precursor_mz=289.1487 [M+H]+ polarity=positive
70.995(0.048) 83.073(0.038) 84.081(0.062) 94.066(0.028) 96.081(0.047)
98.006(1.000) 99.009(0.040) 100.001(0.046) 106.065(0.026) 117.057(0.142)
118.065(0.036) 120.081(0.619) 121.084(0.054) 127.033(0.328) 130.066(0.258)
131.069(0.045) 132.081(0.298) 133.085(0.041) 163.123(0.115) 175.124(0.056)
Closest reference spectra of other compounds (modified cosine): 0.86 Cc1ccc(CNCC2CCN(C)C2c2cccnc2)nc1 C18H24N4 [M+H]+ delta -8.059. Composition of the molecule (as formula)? C15H20N4S. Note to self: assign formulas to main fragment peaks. 163.123 C10H15N2+; 132.081 C9H10N+; 130.066 C9H8N+; 127.033 C5H7N2S+; 120.081 C8H10N+; 117.057 C8H7N+; 98.006 C4H4NS+; 84.081 C5H10N+. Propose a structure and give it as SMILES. CN1CCC(CNCc2cscn2)C1c1cccnc1. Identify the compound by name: {[(2R,3S)-1-methyl-2-(pyridin-3-yl)pyrrolidin-3-yl]methyl}[(1,3-thiazol-4-yl)methyl]amine. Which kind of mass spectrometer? Bruker timsTOF Pro 2. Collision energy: 40 eV. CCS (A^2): 163.3.
